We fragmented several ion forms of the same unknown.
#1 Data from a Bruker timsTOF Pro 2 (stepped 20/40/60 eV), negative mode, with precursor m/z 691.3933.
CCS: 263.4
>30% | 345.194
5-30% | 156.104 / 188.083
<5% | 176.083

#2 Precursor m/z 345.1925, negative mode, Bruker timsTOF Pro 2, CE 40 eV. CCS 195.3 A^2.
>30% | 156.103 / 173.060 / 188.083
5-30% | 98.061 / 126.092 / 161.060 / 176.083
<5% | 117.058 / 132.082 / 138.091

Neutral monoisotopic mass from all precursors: 346.2003 from 691.3933 as [2M-H]-, 346.1998 from 345.1925 as [M-H]-.
Formula	C18H26N4O3
Fragments	from the [2M-H]- precursor, 345.194 C18H25N4O3-; 188.083 C10H10N3O-; 156.104 C8H14NO2-
Smiles	CCC1CC(C(=O)NCc2c(C)nc3c(c2C)c(=O)[nH]n3C)CCO1
